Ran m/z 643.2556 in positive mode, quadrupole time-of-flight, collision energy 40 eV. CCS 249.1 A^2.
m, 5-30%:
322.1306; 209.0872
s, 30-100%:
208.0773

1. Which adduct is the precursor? [2M+H]+
2. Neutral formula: C14H16FN5O3
3. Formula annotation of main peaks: 322.1306 C14H17FN5O3+, 208.0773 C11H11FNO2+
4. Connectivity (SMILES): O=C(NCc1n[nH]c(=O)[nH]1)c1ccc(N2CCOCC2)c(F)c1
